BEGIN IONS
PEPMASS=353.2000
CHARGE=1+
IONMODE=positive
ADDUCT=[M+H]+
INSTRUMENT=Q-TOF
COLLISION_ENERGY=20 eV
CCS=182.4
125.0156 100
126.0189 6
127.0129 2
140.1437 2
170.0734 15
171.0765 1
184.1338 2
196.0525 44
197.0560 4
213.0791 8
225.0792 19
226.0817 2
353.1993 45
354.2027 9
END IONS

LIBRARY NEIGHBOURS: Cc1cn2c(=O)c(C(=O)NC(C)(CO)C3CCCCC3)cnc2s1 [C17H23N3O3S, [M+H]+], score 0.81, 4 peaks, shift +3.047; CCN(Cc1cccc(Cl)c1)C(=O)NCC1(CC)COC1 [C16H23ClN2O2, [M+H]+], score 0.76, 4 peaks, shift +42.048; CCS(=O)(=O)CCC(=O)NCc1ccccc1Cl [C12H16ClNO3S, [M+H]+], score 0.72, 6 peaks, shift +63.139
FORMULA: C19H29ClN2O2
FRAGMENTS: 225.0792 C11H14ClN2O+, 213.0791 C10H14ClN2O+, 196.0525 C10H11ClNO+, 170.0734 C9H13ClN+, 125.0156 C7H6Cl+
SMILES: c1(CN(CC)C(=O)NCC2CCOC2C(C)(C)C)ccccc1Cl
